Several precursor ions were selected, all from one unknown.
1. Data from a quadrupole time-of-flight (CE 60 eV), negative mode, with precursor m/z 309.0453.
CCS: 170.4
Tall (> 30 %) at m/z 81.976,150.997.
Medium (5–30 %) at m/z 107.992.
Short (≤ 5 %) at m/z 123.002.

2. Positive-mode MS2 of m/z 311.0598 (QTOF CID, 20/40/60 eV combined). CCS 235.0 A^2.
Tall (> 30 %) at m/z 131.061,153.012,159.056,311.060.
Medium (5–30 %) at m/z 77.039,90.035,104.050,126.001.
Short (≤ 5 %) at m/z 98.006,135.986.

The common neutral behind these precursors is 310.0526 from 309.0453 as [M-H]-, 310.0525 from 311.0598 as [M+H]+.
1. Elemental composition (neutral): C15H10N4O2S
2. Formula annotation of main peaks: from the [M+H]+ precursor, 159.056 C9H7N2O+, 153.012 C6H5N2OS+, 135.986 C6H2NOS+, 131.061 C8H7N2+, 77.039 C6H5+
3. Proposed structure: O=c1[nH]c2ccccc2nc1Cn1cnc2ccsc2c1=O
